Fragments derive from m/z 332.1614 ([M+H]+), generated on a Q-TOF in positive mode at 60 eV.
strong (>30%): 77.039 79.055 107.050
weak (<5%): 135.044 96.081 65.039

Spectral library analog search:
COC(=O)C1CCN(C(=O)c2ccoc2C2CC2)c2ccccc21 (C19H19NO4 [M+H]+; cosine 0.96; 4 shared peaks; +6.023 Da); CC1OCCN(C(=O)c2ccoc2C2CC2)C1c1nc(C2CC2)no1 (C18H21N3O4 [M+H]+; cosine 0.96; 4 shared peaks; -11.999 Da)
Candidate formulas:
C10H27ClN5O3P (+0.4 ppm), C17H21N3O4 (+2.8 ppm), C9H25N5O6S (+4.7 ppm), C17H21F4NO (-5.4 ppm), C12H27F2N3OS2 (-6.8 ppm); 44 CHNOPSFCl formulas within 10 ppm
Candidate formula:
C17H21N3O4
Which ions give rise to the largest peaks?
135.044 C8H7O2+; 107.050 C7H7O+; 96.081 C6H10N+; 79.055 C6H7+; 77.039 C6H5+
Top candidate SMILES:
Cc1noc(CC2(O)CCCN(C(=O)c3ccoc3C3CC3)C2)n1
Substance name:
1-(2-cyclopropylfuran-3-carbonyl)-3-[(3-methyl-1,2,4-oxadiazol-5-yl)methyl]piperidin-3-ol
